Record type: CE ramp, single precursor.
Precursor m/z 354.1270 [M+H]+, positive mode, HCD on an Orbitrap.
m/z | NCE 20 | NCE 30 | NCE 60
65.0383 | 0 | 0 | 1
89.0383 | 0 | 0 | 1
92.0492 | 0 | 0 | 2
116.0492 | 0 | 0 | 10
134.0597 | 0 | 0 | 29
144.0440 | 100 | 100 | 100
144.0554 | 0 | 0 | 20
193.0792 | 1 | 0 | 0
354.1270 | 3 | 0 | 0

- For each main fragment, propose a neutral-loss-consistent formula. 144.0440 C9H6NO+
- Identify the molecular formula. C19H19N3O2S
- Please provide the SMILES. O=C(Cc1ccsc1)NC1CCN(C(=O)c2ccc3cc[nH]c3c2)C1
